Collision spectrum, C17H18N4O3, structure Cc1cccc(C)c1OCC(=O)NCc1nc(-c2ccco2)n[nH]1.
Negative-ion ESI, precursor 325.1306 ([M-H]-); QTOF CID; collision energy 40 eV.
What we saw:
(107.0518, 0.02)
(120.0814, 0.56)
(121.0660, 1.00)
(130.0649, 0.03)
(134.0342, 0.31)
(135.0656, 0.05)
(147.0444, 0.19)
(161.0475, 0.41)
(163.0620, 0.55)
(178.0869, 0.40)
(203.0577, 0.03)
Collision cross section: 192.2
